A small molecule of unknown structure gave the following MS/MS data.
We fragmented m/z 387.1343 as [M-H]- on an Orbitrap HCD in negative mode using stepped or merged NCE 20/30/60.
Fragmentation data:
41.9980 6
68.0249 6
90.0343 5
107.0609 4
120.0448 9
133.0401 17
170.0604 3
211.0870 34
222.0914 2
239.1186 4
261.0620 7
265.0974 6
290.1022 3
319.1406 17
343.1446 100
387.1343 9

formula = C23H20N2O4
smiles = C(=O)(Nc1cccc(NC(=O)CCc2ccccc2)c1)c1ccccc1C(=O)O
